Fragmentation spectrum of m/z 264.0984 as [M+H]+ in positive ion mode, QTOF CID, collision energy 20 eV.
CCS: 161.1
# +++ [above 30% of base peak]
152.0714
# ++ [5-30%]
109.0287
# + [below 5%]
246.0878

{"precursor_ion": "C12H14N3O4+", "fragments": "152.0714 C8H10NO2+; 109.0287 C6H5O2+", "formula": "C12H13N3O4", "rdbe": "8", "groups": "carboxylic acid, amide, furan, imidazole", "smiles": "Cc1coc(C(=O)NCCn2cnc(C(=O)O)c2)c1"}
